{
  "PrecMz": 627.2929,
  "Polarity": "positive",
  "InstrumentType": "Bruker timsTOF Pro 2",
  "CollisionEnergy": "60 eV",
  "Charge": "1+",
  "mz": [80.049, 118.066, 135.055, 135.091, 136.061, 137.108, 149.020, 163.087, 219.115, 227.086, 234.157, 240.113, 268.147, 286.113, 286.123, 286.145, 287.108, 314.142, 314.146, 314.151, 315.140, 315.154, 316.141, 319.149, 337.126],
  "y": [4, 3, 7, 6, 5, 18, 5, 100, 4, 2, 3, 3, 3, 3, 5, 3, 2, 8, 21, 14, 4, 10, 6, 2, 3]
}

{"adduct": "[2M+H]+", "neutral_mass": "313.1426", "formula": "C17H19N3O3", "fragments": "314.151 C17H20N3O3+, 163.087 C9H11N2O+, 137.108 C8H13N2+, 135.091 C8H11N2+, 135.055 C7H7N2O+", "smiles": "CCn1cc(C(=O)Nc2ccc(CC(=O)O)cc2)c(C2CC2)n1"}
